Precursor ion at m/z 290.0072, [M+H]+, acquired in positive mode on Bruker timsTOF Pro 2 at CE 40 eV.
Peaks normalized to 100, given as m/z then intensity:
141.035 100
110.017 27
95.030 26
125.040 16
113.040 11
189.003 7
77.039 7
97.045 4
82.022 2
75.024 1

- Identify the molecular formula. C9H8FN3O3S2
- Write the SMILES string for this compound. COc1ccc(S(=O)(=O)Nc2nncs2)c(F)c1
